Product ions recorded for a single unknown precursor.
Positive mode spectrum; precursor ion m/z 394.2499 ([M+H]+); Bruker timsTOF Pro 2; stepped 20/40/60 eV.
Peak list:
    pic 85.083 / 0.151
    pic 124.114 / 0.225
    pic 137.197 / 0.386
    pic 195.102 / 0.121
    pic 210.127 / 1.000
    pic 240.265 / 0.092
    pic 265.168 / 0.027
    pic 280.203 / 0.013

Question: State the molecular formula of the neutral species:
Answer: C24H31N3O2
Question: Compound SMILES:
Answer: CCN(c1ccccc1)c1ccc(CNC(=O)N2CCC(O)(C3CC3)CC2)cc1
